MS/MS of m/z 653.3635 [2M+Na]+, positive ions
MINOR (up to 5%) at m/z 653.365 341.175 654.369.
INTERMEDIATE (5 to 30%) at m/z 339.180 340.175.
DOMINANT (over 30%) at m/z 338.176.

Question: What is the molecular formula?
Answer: C16H29NO3S
Question: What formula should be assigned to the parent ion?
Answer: C32H58N2NaO6S2+
Question: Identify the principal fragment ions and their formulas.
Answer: 338.176 C16H29NNaO3S+
Question: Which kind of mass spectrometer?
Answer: Bruker timsTOF Pro 2
Question: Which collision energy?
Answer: 20 eV
Question: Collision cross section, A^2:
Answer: 255.8
